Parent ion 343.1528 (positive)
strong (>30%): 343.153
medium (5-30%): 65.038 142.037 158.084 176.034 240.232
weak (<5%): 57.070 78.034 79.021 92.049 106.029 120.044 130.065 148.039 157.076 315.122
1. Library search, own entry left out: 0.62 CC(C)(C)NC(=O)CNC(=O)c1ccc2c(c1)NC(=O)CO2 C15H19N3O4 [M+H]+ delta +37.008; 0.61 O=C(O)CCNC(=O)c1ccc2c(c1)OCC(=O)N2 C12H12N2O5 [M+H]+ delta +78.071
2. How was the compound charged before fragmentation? [M+Na]+
3. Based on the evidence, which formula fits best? C19H20N4O
4. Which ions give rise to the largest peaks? 142.037 C6H5N3Na+; 130.065 C9H8N+; 92.049 C6H6N+; 65.038 C5H5+
5. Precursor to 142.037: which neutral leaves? C13H15NO
6. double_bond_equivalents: 12
7. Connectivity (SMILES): O=C(NCC1(Cc2ccccc2)CCC1)c1nccn2ccnc12
8. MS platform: Orbitrap ID-X, MSn scans merged into one pseudo-MS2
9. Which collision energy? stepped or merged NCE 20/40/45/60
